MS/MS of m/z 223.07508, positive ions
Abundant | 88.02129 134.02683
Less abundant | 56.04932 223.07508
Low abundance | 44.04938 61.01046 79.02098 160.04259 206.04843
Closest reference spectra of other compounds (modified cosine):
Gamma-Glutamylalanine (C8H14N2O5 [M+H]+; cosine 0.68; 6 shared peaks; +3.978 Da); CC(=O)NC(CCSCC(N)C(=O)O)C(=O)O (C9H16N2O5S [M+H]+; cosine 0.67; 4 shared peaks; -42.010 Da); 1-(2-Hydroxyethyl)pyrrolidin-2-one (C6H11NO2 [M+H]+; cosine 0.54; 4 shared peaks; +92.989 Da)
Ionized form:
[M+H]+
Exact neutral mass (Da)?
222.0674
What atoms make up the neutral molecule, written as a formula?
C7H14N2O4S
Peak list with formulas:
134.02683 C4H8NO2S+; 88.02129 C3H6NS+; 56.04932 C3H6N+
Compound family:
Carboxylic acids and derivatives / Amino acids, peptides, and analogues
Natural-product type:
Amino acids and Peptides / Small peptides
Which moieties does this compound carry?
carboxylic acid; primary amine; thioether
Annotated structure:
NC(CCSCC(N)C(=O)O)C(=O)O
What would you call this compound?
L-cystathionine
Source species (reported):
Caenorhabditis elegans, Spinacia oleracea, Homo sapiens
MS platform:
Orbitrap ID-X
Energy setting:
stepped or merged NCE 15/20/60
